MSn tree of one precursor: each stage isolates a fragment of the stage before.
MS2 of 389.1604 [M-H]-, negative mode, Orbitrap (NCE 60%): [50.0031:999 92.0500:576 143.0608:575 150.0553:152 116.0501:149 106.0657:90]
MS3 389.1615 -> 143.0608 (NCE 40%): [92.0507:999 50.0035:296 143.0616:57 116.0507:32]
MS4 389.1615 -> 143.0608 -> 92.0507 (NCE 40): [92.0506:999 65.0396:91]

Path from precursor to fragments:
C22H21N4O3- -(C13H14N2O3)-> C9H7N2- -(C3HN)-> C6H6N-
- State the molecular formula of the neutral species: C22H22N4O3
- Structure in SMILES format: Cc1c(NC(=O)c2cnn(-c3ccccc3)c2)cccc1C(=O)N1CCOCC1
